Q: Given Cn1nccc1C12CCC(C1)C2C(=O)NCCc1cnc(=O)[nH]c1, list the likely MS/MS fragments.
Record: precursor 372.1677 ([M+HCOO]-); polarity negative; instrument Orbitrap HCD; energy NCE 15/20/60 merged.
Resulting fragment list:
- Dominant, over 30%: 326.1622
- Intermediate, 5 to 30%: 41.9981, 121.0402, 161.1079
- Minor, up to 5%: 95.0609
